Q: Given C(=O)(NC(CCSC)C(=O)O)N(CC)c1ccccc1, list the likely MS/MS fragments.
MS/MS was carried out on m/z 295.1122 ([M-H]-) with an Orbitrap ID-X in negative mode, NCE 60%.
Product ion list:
	41.9979; 22
	46.9955; 100
	83.0131; 3
	92.0497; 5
	118.0653; 6
	120.0808; 6
